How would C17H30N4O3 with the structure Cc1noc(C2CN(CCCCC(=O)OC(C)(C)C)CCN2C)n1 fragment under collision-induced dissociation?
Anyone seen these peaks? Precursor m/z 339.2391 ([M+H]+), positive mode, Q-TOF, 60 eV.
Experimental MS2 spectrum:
# +++ 30-100%
101.0605 [C5H9O2+] / 98.0846 [C5H10N2+] / 70.0655 [C4H8N+]
# ++ 5-30%
199.1445 [C10H19N2O2+] / 184.1218 [C9H16N2O2+] / 156.1026 [C8H14NO2+] / 111.0925 [C6H11N2+] / 97.0766 [C5H9N2+] / 83.0607 [C4H7N2+] / 83.0494 [C5H7O+]
CCS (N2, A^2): 179.0
